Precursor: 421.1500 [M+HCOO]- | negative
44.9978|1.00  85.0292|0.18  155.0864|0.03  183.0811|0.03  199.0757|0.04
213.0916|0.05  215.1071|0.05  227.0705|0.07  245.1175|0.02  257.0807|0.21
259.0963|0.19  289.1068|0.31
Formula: C20H24O7. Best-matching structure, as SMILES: C=C(C)C(=O)OC1C(C=O)=CCCC(CO)=CC2OC(=O)C(=C)C2C1OC. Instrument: Orbitrap ID-X. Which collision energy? merged NCE 15/20/60.
